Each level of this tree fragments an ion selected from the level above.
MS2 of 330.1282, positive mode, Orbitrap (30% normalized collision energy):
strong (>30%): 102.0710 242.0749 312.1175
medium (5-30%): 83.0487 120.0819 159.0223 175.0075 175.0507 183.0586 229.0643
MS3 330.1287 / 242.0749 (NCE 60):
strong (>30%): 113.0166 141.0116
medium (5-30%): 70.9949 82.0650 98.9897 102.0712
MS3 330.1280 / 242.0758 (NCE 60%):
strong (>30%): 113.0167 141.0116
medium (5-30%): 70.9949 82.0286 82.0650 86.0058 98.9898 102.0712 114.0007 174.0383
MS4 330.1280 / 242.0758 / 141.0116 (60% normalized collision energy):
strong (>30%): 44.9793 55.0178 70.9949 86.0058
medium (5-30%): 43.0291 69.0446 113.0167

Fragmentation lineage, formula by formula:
C14H21FN3O3S+, minus CH9FO3 gives C13H12N3S+
C14H21FN3O3S+, minus C4H8O2 gives C10H13FN3OS+, minus C5H8FN gives C5H5N2OS+
Which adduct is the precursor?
[M+H]+
What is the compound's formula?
C14H20FN3O3S
Annotation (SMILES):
CC(C)C(=O)Nc1nc(CC(=O)N2CC(F)CC2CO)cs1
